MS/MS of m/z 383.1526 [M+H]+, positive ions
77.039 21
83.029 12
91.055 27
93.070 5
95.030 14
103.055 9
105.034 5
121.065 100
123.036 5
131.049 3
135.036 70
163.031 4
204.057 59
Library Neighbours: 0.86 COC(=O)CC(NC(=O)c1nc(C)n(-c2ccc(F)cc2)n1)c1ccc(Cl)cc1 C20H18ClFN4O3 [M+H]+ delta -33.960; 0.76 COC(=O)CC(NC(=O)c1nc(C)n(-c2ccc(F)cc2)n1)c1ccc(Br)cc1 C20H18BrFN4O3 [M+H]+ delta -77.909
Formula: C20H19FN4O3
Diagnostic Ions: 91.055 = benzyl/tropylium; 77.039 = phenyl
Smiles: COC(=O)CC(NC(=O)c1nc(C)n(-c2ccc(F)cc2)n1)c1ccccc1
Instrument: Bruker timsTOF Pro 2
Collision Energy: 60 eV
Ccs: 195.5
